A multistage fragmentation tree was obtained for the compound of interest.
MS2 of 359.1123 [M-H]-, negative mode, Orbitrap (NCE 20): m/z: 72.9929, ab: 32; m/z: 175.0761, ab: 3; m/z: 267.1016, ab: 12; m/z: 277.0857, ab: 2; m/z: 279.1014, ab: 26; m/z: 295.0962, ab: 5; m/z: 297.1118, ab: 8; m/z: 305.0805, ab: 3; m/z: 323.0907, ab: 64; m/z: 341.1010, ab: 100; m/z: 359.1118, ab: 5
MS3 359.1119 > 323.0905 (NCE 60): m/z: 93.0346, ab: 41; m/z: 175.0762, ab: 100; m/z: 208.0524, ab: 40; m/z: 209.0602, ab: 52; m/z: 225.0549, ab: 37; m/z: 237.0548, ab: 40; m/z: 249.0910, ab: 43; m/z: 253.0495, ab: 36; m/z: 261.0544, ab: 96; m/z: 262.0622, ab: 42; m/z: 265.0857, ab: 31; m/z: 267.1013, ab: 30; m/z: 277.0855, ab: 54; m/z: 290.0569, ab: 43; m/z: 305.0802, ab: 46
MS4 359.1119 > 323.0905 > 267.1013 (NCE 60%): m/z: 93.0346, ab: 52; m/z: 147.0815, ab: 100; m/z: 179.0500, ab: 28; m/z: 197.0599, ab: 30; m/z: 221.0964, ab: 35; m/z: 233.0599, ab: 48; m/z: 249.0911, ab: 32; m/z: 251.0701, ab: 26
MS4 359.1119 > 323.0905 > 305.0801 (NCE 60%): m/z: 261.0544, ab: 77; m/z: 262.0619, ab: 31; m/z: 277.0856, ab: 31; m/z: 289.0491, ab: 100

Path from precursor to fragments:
C19H19O7- -(H4O2)-> C19H15O5- -(C2O2)-> C17H15O3-
C19H19O7- -(H4O2)-> C19H15O5- -(H2O)-> C19H13O4-
Question: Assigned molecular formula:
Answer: C19H20O7
Question: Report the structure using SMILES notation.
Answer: C123OC1(C(=O)c1cccc(O)c1C2O)C1C(=O)CC(C)CC1(O)CC3O
